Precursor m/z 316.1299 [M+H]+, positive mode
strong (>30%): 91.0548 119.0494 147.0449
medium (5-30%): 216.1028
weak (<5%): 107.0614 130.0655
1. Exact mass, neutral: 315.1219
2. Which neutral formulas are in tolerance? C16H17N3O4 (+2.3 ppm), C13H24ClF2NOS (-2.8 ppm), C14H22FN3S2 (-4.1 ppm), C8H22ClN7O2S (-5.7 ppm); 44 CHNOPSFCl formulas within 10 ppm
3. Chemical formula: C16H17N3O4
4. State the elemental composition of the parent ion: C16H18N3O4+
5. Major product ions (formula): 216.1028 C13H14NO2+, 147.0449 C9H7O2+, 119.0494 C8H7O+, 91.0548 C7H7+
6. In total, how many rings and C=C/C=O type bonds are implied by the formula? 10
7. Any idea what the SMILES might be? c12ccc(C(=O)NC3COCC3Oc3cn[nH]c3)cc1COC2
8. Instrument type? Bruker timsTOF Pro 2
9. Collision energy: 40 eV
10. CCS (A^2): 172.3
